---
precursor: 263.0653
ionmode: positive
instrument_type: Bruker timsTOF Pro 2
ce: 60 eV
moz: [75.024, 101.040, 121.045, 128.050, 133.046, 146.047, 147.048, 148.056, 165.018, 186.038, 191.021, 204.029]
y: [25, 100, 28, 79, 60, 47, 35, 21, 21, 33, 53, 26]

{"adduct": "[M+H]+", "formula": "C13H11FN2OS", "smiles": "CNC(=O)c1cnc(C=Cc2ccc(F)cc2)s1"}
